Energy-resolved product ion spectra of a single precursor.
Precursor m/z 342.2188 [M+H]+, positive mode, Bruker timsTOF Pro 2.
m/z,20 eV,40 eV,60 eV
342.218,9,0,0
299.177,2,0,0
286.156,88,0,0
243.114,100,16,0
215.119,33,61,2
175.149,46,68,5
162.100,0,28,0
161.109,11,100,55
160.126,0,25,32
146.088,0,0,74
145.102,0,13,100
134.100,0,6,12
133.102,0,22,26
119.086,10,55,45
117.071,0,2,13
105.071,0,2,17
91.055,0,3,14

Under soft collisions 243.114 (C14H15N2O2+) leads; under hard collisions 145.102 (C11H13+) leads.
Main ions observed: 286.156 C16H20N3O2+, 243.114 C14H15N2O2+, 215.119 C13H15N2O+, 175.149 C13H19+, 161.109 C10H13N2+, 160.126 C12H16+, 145.102 C11H13+, 119.086 C9H11+. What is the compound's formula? C20H27N3O2. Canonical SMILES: Cc1cc(C(C)(C)C)cc(C)c1Cc1noc(C2CC(=O)N(C)C2)n1.
